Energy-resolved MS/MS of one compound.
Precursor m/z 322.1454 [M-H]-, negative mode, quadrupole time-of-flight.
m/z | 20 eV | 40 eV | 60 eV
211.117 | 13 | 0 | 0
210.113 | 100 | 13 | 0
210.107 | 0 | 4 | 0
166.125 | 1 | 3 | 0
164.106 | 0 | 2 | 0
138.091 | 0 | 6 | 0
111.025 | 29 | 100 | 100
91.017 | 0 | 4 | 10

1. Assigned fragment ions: 210.113 C11H16NO3-, 91.017 C6H3O-
2. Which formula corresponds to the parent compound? C17H22FNO4
3. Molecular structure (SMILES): O=C(O)CCC1CCCN(C(=O)CCOc2ccc(F)cc2)C1
